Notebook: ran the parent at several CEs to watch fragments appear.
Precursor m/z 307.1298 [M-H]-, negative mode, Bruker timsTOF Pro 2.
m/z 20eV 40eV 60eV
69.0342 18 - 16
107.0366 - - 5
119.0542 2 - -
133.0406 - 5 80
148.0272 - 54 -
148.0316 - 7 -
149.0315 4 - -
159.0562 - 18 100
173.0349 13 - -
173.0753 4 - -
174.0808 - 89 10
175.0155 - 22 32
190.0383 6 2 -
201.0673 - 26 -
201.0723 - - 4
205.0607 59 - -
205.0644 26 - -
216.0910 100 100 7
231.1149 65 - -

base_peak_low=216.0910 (C12H12N2O2-); base_peak_high=159.0562 (C9H7N2O-)
1. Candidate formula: C15H20N2O5
2. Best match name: methyl 2-[(3-acetamido-4-methoxyphenyl)carbamoyl]butanoate
3. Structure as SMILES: CCC(C(=O)Nc1ccc(OC)c(NC(C)=O)c1)C(=O)OC
